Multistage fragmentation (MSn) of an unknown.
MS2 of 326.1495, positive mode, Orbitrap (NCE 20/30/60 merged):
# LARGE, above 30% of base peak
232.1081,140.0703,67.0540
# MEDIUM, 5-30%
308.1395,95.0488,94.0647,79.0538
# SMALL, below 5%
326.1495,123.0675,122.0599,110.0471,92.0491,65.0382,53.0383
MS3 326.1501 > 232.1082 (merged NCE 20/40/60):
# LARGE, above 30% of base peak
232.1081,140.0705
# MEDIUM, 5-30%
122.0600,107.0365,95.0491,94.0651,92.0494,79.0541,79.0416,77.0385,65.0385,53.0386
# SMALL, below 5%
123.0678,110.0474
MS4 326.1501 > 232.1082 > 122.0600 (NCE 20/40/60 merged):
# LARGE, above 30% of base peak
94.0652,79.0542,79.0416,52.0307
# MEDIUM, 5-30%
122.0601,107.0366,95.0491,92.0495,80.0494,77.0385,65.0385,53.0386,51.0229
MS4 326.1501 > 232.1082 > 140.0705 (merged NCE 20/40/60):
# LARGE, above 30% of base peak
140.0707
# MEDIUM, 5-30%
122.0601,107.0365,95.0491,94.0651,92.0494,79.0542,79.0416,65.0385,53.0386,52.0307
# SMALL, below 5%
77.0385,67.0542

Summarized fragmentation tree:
C18H20N3O3+ -(C6H6O)-> C12H14N3O2+ -(C5H6N2O)-> C7H8NO+
{"adduct": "[M+H]+", "formula": "C18H19N3O3", "smiles": "COc1cccc(Cn2cccc(NC(=O)C3CC=CC3)c2=O)n1"}
